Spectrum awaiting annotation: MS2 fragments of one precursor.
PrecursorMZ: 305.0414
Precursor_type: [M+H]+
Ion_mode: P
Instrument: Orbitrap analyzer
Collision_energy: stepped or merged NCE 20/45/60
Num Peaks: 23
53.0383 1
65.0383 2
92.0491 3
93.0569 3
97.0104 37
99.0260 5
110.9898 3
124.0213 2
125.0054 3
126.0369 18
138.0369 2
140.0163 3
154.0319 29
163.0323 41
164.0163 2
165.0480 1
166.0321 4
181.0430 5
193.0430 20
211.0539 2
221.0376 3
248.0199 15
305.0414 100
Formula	C14H12N2O2S2
Groups	ketone, thiophene, pyrimidine
Smiles	Cc1sc2ncn(CC(=O)c3cccs3)c(=O)c2c1C
